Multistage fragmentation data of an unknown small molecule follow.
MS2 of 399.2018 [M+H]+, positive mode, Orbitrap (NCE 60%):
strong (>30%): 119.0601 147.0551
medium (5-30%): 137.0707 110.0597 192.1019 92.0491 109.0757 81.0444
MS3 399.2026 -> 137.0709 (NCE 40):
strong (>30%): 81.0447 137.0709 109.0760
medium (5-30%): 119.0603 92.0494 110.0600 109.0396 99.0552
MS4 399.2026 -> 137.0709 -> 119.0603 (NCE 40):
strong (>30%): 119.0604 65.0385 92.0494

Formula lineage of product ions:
C21H27N4O4+ -(C14H18N2O3)-> C7H9N2O+ -(H2O)-> C7H7N2+
Q: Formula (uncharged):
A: C21H26N4O4
Q: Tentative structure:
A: COC(=O)c1ccc(N2CCN(C(=O)c3cn[nH]c3C3CCCO3)C(C)C2)cc1
